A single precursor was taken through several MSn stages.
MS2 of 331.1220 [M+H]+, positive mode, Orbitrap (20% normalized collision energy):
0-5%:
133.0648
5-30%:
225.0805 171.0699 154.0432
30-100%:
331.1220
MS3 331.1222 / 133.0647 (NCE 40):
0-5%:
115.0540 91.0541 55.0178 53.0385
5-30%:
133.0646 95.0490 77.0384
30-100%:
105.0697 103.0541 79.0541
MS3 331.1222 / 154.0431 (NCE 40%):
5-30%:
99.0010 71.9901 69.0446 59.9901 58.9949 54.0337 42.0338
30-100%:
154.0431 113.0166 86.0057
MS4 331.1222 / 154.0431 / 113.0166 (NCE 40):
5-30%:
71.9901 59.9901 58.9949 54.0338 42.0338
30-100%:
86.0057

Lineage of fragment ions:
C16H19N4O2S+, minus C7H10N4OS gives C9H9O+
C16H19N4O2S+, minus C10H11NO2 gives C6H8N3S+, minus C2H3N gives C4H5N2S+
Question: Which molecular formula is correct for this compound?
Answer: C16H18N4O2S
Question: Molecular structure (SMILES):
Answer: Cc1nnc(N2CC(NC(=O)C3CCc4ccccc4O3)C2)s1
